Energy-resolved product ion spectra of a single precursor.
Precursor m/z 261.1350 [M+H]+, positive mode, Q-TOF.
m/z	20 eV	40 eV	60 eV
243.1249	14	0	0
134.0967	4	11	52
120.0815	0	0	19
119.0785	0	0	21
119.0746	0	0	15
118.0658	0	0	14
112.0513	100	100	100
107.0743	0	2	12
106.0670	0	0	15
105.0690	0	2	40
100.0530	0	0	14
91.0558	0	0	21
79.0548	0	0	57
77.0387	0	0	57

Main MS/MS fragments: 243.1249 C13H15N4O+; 134.0967 C9H12N+; 120.0815 C8H10N+; 119.0746 C8H9N+; 118.0658 C8H8N+; 112.0513 C4H6N3O+; 107.0743 C7H9N+; 106.0670 C7H8N+
MolecularFormula: C13H16N4O2
Can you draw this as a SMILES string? Cc1ccc(NC(=O)Cn2ncn(C)c2=O)c(C)c1
